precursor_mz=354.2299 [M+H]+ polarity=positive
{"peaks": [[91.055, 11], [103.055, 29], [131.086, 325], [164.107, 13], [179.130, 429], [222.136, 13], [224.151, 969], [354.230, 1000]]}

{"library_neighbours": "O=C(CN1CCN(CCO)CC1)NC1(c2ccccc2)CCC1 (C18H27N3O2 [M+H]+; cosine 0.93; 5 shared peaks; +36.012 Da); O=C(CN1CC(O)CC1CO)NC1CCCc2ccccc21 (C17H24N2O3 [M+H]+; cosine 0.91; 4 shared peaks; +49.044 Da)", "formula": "C20H27N5O", "smiles": "Cc1cc(N2CCN(CC(=O)NC3(c4ccccc4)CCC3)CC2)n[nH]1", "instrument": "Bruker timsTOF Pro 2", "collision_energy": "20 eV", "ccs": "192.2"}
